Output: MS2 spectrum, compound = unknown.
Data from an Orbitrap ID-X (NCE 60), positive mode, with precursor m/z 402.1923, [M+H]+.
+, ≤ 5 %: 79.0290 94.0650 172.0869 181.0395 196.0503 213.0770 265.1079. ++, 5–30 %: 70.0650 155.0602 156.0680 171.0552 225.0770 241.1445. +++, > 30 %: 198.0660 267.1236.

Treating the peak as [M+H]+ leaves a neutral of 402.1923 - 1.0073 = 401.1850 Da.
Taking C23H23N5O2 from the 42 candidates at 5 ppm (-0.4 ppm error, RDBE 15).
Assigned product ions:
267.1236 C15H15N4O+, loss of C8H9NO
241.1445 C14H17N4+, loss of C9H7NO2
225.0770 C12H9N4O+, loss of C11H15NO
198.0660 C11H8N3O+, loss of C12H16N2O
156.0680 C10H8N2+, loss of C13H16N3O2
155.0602 C10H7N2+, loss of C13H17N3O2
70.0650 C4H8N+, loss of C19H16N4O2; pyrrolinium (proline/pyrrolidine immonium)
Parts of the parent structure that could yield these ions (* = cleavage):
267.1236 *C(=O)Nc1cccc(-c2ccc(N3CCCC3)nn2)c1
241.1445 *Nc1cccc(-c2ccc(N3CCCC3)nn2)c1
198.0660 *C(=O)Nc1cccc(-c2ccc(*)nn2)c1
156.0680 *c1cccc(-c2ccc(*)nn2)c1
Taken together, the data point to 3-(3-ACETYLPHENYL)-1-{3-[6-(PYRROLIDIN-1-YL)PYRIDAZIN-3-YL]PHENYL}UREA (C23H23N5O2; CC(=O)c1cccc(NC(=O)Nc2cccc(-c3ccc(N4CCCC4)nn3)c2)c1).
